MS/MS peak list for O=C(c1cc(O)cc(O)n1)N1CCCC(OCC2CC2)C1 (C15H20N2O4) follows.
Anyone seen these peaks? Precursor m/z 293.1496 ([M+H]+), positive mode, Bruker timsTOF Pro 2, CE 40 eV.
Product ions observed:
| m/z | RelativeIntensity | ion |
| :--- | :--- | :--- |
| 68.998 | 3 |  |
| 84.081 | 29 | C5H10N+ |
| 110.024 | 100 | C5H4NO2+ |
| 128.035 | 7 |  |
| 138.019 | 45 | C6H4NO3+ |
| 167.045 | 4 | C7H7N2O3+ |
| 204.066 | 2 | C11H10NO3+ |
| 221.092 | 8 | C11H13N2O3+ |
Collision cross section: 166.7
